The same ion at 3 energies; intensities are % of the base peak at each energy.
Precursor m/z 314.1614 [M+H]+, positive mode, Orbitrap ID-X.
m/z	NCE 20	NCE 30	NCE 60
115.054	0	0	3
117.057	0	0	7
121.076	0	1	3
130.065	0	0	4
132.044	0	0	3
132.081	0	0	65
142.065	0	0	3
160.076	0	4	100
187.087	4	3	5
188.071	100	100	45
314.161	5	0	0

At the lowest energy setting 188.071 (C11H10NO2+) is the base peak; at the highest, 160.076 (C10H10NO+) is.
Q: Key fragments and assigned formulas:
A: 188.071 C11H10NO2+; 160.076 C10H10NO+; 132.081 C9H10N+
Q: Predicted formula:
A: C16H19N5O2
Q: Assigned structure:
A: CC(NC(=O)c1ccccc1N1CCCC1=O)c1nncn1C
